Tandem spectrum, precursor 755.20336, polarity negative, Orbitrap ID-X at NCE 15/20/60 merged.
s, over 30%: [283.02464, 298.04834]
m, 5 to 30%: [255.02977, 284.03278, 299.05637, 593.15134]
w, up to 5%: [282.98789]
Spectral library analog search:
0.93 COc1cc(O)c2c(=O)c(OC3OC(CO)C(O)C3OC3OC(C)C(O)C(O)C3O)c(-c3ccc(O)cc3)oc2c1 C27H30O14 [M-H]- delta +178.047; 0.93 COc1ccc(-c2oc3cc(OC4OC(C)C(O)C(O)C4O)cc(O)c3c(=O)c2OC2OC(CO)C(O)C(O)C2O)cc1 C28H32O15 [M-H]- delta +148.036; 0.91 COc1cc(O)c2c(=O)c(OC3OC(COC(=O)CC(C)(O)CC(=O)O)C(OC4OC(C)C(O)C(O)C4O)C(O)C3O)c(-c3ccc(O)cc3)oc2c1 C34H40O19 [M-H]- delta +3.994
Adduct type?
[M-H]-
Formula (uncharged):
C33H40O20
From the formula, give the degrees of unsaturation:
14
Which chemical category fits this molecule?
Phenylpropanoids and polyketides > Flavonoids
Propose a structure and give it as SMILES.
COc1cc(O)c2c(=O)c(OC3OC(CO)C(O)C(O)C3OC3OCC(O)(CO)C3O)c(-c3ccc(OC4OC(CO)C(O)C(O)C4O)cc3)oc2c1
Identify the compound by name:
Complanatoside b
What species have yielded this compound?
Astragalus complanatus
